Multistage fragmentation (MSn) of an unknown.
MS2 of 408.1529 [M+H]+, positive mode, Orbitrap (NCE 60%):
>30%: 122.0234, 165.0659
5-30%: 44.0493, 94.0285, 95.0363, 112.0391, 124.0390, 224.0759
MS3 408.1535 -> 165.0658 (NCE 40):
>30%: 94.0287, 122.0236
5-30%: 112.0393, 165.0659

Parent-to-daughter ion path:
C20H21F3N3O3+ -(C12H12F3NO)-> C8H9N2O2+
Formula: C20H20F3N3O3
Smiles: CC(C)Oc1cncc(C(=O)N2CCNC(=O)C2c2ccc(C(F)(F)F)cc2)c1
